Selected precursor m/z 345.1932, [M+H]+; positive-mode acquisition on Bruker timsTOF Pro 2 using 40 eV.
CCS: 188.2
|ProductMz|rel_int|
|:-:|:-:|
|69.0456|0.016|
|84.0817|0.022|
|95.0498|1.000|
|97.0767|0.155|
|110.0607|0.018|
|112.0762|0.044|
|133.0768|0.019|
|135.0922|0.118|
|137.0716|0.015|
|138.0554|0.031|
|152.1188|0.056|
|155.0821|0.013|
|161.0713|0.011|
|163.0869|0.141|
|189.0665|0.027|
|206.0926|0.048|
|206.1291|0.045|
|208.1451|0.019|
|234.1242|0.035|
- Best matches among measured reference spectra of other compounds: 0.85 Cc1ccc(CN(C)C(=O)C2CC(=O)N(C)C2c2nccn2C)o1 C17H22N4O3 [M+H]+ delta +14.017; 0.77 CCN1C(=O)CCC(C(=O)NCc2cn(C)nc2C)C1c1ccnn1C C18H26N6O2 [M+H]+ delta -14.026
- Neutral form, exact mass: 344.1848
- Deduce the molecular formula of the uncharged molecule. C18H24N4O3
- Main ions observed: 163.0869 C9H11N2O+; 152.1188 C8H14N3+; 135.0922 C8H11N2+; 97.0767 C5H9N2+; 95.0498 C6H7O+
- SMILES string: CCN1C(=O)CC(C(=O)NCc2ccc(C)o2)C1c1nccn1CC
